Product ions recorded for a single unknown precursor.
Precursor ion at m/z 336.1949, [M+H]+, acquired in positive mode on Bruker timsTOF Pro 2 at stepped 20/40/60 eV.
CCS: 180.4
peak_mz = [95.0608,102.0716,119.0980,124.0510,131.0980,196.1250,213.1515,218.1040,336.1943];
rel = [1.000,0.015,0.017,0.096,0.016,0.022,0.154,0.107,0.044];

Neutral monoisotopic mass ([M+H]+): 336.1949 - 1.0073 = 335.1876 Da
The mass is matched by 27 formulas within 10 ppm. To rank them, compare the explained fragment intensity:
C15H22FN7O +1.9 ppm, 100%
C17H25N3O4 +9.3 ppm, 97%
C12H23F2N7O2 -1.5 ppm, 93%
C13H27FN5O2P -3.0 ppm, 93%
C12H26FN7OS -8.2 ppm, 93%
Alternative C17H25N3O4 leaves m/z 119.0980 unexplained; C15H22FN7O annotates it as C5H12FN2+.
The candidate C15H22FN7O wins on explained fragment intensity; error +1.9 ppm, RDBE 8.
Main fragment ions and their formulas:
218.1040 C10H12N5O+, loss of C5H11FN2
213.1515 C10H18FN4+, loss of C5H5N3O
124.0510 C5H6N3O+, loss of C10H17FN4
95.0608 C5H7N2+, loss of C10H16FN5O
Proposed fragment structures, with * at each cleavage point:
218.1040 *C1CC(CNC(=O)Nc2ccnn2C)N(*)C1
213.1515 *NCC1CC(F)CN1Cc1cnn(C)c1
124.0510 *C(=O)Nc1ccnn1C
95.0608 *Cc1cnn(C)c1
Record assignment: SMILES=c1cnn(C)c1NC(=O)NCC1CC(F)CN1Cc1cnn(C)c1; formula=C15H22FN7O
